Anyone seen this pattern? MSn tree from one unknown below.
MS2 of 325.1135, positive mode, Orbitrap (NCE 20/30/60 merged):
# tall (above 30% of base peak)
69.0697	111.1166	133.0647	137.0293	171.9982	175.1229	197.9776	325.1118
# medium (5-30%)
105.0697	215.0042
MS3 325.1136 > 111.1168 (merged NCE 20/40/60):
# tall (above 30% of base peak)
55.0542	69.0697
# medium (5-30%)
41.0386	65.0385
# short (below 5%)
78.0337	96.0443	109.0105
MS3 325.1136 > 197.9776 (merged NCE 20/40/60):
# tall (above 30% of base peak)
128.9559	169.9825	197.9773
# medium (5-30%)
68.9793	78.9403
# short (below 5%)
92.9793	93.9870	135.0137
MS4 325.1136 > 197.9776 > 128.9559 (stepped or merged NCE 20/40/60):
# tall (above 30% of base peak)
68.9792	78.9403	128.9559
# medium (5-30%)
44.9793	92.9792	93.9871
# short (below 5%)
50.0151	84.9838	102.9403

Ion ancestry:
C16H22ClN2OS+ -(C8H7ClN2OS)-> C8H15+
C16H22ClN2OS+ -(C8H17N)-> C8H5ClNOS+
Precursor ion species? [M+H]+. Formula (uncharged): C16H21ClN2OS. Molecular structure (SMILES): CC1CCCC(NC(=O)c2cc3sc(Cl)cc3n2C)C1C. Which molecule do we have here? 2-chloro-N-(2,3-dimethylcyclohexyl)-4-methyl-4H-thieno[3,2-b]pyrrole-5-carboxamide.
